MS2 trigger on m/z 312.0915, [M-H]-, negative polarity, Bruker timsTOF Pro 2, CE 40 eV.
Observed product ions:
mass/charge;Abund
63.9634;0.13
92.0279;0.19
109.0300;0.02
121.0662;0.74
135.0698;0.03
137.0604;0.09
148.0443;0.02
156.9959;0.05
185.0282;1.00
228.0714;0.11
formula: C14H19NO5S
smiles: CCOc1cccc(S(=O)(=O)N(CC)C2(C(=O)O)CC2)c1
